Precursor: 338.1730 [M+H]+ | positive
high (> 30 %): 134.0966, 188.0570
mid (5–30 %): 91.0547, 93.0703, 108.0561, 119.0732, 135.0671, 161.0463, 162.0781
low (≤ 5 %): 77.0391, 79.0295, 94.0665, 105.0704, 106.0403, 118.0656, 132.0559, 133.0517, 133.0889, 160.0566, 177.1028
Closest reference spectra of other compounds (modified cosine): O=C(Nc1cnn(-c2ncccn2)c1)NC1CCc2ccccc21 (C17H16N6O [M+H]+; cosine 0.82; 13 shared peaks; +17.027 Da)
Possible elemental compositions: C17H19N7O (+1.8 ppm), C19H28ClNS (+7.8 ppm), C14H23N7OS (-8.2 ppm); 39 CHNOPSFCl formulas within 10 ppm
Write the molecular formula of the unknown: C17H19N7O
Assigned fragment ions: 188.0570 C8H6N5O+, 162.0781 C7H8N5+, 134.0966 C9H12N+, 93.0703 C7H9+, 91.0547 C7H7+
2D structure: CN(C)c1cccc(CNC(=O)Nc2cnn(-c3ncccn3)c2)c1
MS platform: Bruker timsTOF Pro 2
Which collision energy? 40 eV
Collision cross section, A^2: 178.6
